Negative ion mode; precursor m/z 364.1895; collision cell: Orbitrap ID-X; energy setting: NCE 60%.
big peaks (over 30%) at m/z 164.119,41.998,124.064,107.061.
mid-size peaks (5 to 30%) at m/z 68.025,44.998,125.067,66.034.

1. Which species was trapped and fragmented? [M-H]-
2. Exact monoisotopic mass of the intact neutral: 365.1964
3. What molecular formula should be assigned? C19H23N7O
4. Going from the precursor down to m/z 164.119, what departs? C10H8N4O
5. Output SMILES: C1CN(C(=O)Nc2cccc(-c3ncn(C)n3)c2)CCC1c1cn[nH]c1C
